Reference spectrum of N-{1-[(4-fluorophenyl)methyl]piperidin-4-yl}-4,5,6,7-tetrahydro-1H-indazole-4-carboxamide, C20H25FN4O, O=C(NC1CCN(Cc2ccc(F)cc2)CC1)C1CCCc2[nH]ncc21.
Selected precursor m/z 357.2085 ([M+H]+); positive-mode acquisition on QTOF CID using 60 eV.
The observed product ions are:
mz	height
83.030	0.10
94.066	0.04
109.046	1.00
121.077	0.19
Collision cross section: 188.3
